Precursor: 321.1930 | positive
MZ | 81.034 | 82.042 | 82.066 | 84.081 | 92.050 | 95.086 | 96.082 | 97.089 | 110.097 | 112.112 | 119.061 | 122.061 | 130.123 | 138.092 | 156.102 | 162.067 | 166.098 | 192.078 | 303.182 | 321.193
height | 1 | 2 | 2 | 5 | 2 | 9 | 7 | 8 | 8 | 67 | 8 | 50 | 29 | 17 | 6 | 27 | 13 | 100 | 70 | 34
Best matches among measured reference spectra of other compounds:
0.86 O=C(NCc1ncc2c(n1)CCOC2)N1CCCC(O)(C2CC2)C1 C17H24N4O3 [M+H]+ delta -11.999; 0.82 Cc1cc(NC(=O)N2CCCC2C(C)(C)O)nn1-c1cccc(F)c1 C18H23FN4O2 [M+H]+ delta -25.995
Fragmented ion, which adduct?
[M+H]+
Formulas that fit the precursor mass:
C9H24N10OS (+0.6 ppm), C13H25FN4O4 (-0.8 ppm), C16H24N4O3 (+2.8 ppm), C14H21FN8 (-5.0 ppm); 19 CHNOPSFCl formulas within 10 ppm
Neutral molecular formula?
C16H24N4O3
Which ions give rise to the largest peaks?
303.182 C16H23N4O2+, 192.078 C9H10N3O2+, 130.123 C7H16NO+, 122.061 C7H8NO+, 112.112 C7H14N+
Structural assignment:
CC(C)(O)C1CCCN1C(=O)NCc1ncc2c(n1)CCOC2
Common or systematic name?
2-(2-hydroxypropan-2-yl)-N-({5H,7H,8H-pyrano[4,3-d]pyrimidin-2-yl}methyl)pyrrolidine-1-carboxamide
Instrument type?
Bruker timsTOF Pro 2
Energy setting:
20/40/60 eV combined
Collision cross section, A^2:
177.3
